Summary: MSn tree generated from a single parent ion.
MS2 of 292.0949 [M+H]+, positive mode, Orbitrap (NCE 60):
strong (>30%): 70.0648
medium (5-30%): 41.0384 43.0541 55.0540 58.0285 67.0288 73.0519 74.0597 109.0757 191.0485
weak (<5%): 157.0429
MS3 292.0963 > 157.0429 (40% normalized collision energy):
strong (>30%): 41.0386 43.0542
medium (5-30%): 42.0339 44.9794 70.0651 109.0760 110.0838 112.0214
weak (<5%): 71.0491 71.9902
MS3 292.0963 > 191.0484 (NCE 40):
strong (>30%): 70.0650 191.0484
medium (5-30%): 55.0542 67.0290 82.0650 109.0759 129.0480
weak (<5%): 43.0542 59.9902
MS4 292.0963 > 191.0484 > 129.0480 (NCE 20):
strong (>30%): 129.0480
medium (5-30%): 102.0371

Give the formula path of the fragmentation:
C10H18N3O5S+ -(C4H9NO4)-> C6H9N2OS+
Formula: C10H17N3O5S
Smiles: COCC(NS(=O)(=O)c1cnc(C(C)C)[nH]1)C(=O)O
